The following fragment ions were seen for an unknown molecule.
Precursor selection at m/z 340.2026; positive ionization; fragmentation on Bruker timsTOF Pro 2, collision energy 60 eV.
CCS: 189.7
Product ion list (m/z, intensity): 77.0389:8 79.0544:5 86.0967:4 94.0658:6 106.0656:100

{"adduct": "[M+NH4]+", "neutral_mass": "322.1681", "precursor_ion": "C20H26N3O2+", "fragments": "106.0656 C7H8N+; 94.0658 C6H8N+; 79.0544 C6H7+; 77.0389 C6H5+", "diagnostic_ions": "77.0389 = phenyl", "formula": "C20H22N2O2", "rdbe": "11", "groups": "amide; benzene ring", "smiles": "Cc1ccccc1C(=O)NCC(=O)NCc1ccc(C2CC2)cc1"}
